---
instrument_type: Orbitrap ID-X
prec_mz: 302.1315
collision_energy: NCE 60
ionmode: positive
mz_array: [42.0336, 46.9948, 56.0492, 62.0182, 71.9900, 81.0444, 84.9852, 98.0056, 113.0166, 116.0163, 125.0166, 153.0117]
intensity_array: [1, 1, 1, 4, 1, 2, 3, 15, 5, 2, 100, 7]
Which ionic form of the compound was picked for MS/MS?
[M+H]+
What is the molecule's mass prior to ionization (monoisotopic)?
301.1249
The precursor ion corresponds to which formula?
C16H20N3OS+
Write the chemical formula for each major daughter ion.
153.0117 C6H5N2OS+, 125.0166 C5H5N2S+, 113.0166 C4H5N2S+
Write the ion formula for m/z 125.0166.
C5H5N2S+
Which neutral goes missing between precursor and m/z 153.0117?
C10H15N
Neutral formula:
C16H19N3OS
Unsaturation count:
9
Detected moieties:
amide, thioether, benzene ring, pyrimidine
Candidate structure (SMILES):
c1cnc(SCC(=O)Nc2ccc(C(C)CC)cc2)nc1
